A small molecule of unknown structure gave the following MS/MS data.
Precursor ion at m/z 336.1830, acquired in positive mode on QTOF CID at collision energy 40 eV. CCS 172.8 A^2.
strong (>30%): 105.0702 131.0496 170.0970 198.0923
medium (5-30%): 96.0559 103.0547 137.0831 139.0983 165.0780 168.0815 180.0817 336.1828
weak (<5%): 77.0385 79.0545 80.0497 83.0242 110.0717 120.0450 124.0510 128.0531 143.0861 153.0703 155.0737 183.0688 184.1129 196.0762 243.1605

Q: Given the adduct [M+H]+, what is the neutral mass? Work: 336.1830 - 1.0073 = 335.1757 Da.
Entry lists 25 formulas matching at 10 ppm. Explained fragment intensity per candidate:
C16H22FN5O2 -0.1 ppm, 91%
C19H21N5O +3.3 ppm, 98%
C16H25N5OS -6.7 ppm, 92%
Going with C19H21N5O here - most fragments fit it, +3.3 ppm off, RDBE 12.
Explaining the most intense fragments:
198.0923 C13H12NO+, loss of C6H10N4
180.0817 C13H10N+, loss of C6H12N4O
170.0970 C12H12N+, loss of C7H10N4O
168.0815 C12H10N+, loss of C7H12N4O
165.0780 C7H9N4O+, loss of C12H13N
137.0831 C6H9N4+, loss of C13H13NO
105.0702 C8H9+, loss of C11H13N5O
103.0547 C8H7+, loss of C11H15N5O
96.0559 C4H6N3+, loss of C15H16N2O
Proposed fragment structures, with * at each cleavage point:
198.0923 *C(=O)c1cccn1CCc1ccccc1
170.0970 *c1cccn1CCc1ccccc1
168.0815 *c1cccn1CCc1ccccc1
165.0780 *C(=O)N1CCn2c(C)nnc2C1
Thus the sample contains 2-{3-methyl-5H,6H,7H,8H-[1,2,4]triazolo[4,3-a]pyrazine-7-carbonyl}-1-(2-phenylethyl)-1H-pyrrole (C19H21N5O), drawn as Cc1nnc2n1CCN(C(=O)c1cccn1CCc1ccccc1)C2.
